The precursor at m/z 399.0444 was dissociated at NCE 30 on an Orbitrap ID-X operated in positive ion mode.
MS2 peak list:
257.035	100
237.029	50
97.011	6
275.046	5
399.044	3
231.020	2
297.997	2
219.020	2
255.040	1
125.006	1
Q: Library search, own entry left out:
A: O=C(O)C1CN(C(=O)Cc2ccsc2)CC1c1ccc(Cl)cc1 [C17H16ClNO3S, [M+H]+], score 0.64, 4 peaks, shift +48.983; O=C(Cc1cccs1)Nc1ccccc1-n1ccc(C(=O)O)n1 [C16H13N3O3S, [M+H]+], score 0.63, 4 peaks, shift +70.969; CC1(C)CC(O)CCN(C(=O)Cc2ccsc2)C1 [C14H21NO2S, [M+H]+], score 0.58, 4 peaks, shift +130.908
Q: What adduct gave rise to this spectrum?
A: [M+H]+
Q: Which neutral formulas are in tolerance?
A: C17H13F3N2O2S2 (+0.2 ppm), C12H15ClN2O11 (+1.7 ppm), C20H7FN6OS (-3.7 ppm); 128 CHNOPSFCl formulas within 5 ppm
Q: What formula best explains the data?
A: C17H13F3N2O2S2
Q: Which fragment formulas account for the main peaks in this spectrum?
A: 275.046 C11H10F3N2OS+, 257.035 C11H8F3N2S+, 237.029 C11H7F2N2S+, 97.011 C5H5S+
Q: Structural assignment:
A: O=C(Cc1cccs1)OC1CN(c2nc3c(C(F)(F)F)cccc3s2)C1
